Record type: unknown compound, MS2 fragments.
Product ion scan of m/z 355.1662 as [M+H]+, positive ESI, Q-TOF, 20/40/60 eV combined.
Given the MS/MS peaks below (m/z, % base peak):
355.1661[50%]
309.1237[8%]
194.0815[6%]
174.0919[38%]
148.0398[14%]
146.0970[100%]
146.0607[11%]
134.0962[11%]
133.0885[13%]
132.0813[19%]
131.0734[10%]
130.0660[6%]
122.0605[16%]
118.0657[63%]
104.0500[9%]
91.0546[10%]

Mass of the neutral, [M+H]+ basis: 355.1662 - 1.0073 = 354.1589 Da
Within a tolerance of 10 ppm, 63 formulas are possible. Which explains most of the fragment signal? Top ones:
C20H22N2O4 +2.7 ppm, 93%
C15H23ClN6O2 +5.1 ppm, 93%
C14H23N6O3P +5.6 ppm, 93%
Tied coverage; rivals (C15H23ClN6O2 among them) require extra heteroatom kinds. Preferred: C20H22N2O4, +2.7 ppm, RDBE 11.
So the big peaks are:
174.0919 C11H12NO+, loss of C9H11NO3
148.0398 C8H6NO2+, loss of C12H17NO2
146.0970 C10H12N+, loss of C10H11NO4
133.0885 C9H11N+, loss of C11H12NO4
132.0813 C9H10N+, loss of C11H13NO4
122.0605 C7H8NO+, loss of C13H15NO3
118.0657 C8H8N+, loss of C12H15NO4
All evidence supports C20H22N2O4 with the connectivity CCOC(=O)Nc1cccc(OCC(=O)N2CCCc3ccccc32)c1.
